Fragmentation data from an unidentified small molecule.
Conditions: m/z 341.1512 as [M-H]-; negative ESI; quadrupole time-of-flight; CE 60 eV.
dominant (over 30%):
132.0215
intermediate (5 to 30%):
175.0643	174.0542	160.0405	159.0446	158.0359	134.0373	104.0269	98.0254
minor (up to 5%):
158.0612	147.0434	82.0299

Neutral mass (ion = [M-H]-): 341.1512 + 1.0073 = 342.1585 Da.
How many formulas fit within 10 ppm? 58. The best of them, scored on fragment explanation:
C12H22N8O2S -0.5 ppm, 100%
C19H22N2O4 +1.5 ppm, 100%
C16H23FN2O5 -1.8 ppm, 100%
Tied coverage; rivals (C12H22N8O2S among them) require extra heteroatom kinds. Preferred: C19H22N2O4, +1.5 ppm, RDBE 10.
MS2 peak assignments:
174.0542 C10H8NO2-, loss of C9H13NO2
159.0446 C10H7O2-, loss of C9H14N2O2
132.0215 C8H4O2-, loss of C11H17N2O2
104.0269 C7H4O-, loss of C12H17N2O3
98.0254 C4H4NO2-, loss of C15H17NO2
Cleavage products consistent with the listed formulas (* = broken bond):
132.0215 *Oc1cccc2cc(*)oc12
Assigned: 1-cyclopropyl-N-[1-(7-methoxy-1-benzofuran-2-yl)ethyl]-5-oxopyrrolidine-3-carboxamide / C19H22N2O4 / c12cccc(OC)c1oc(C(C)NC(=O)C1CC(=O)N(C3CC3)C1)c2
